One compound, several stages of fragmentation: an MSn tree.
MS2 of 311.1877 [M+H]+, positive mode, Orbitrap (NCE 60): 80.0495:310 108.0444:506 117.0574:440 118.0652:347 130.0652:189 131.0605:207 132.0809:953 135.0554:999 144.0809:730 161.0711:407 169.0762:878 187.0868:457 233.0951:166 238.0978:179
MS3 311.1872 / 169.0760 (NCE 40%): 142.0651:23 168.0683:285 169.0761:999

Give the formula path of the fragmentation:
C18H23N4O+, minus C7H14N2O gives C11H9N2+
Which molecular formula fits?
C18H22N4O
Elucidated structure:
CN(C)C(=O)c1cccnc1N1CCC(c2ccccn2)CC1
